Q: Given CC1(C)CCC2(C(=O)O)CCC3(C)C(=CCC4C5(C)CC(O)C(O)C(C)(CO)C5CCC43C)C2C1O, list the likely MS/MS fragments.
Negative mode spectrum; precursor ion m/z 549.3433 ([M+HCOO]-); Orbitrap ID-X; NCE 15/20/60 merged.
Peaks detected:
LARGE (above 30% of base peak) | 503.338 [C30H47O6-], 409.310 [C28H41O2-]
MEDIUM (5-30%) | 421.310 [C29H41O2-], 453.300 [C29H41O4-], 379.300 [C27H39O-], 391.300 [C28H39O-], 457.331 [C29H45O4-]
SMALL (below 5%) | 403.299 [C29H39O-]
